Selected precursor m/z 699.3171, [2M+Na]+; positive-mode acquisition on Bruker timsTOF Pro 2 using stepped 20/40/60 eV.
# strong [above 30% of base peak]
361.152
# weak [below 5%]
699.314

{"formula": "C20H22N2O3", "fragments": "361.152 C20H22N2NaO3+"}
